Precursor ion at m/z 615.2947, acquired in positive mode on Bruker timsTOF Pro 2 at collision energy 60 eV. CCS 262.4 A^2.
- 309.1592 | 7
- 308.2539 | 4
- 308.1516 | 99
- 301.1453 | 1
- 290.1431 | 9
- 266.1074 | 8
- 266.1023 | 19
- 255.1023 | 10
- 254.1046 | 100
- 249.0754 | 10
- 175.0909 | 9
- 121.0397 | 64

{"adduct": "[2M+H]+", "formula": "C17H17N5O", "fragments": "308.1516 C17H18N5O+, 266.1023 C14H12N5O+, 254.1046 C13H12N5O+, 249.0754 C14H9N4O+, 121.0397 C6H5N2O+", "rdbe": "12", "groups": "amide; benzene ring; pyridine; imidazole", "smiles": "O=C(Nc1ccc2nc[nH]c2c1)c1ccc(NCC2CC2)nc1"}
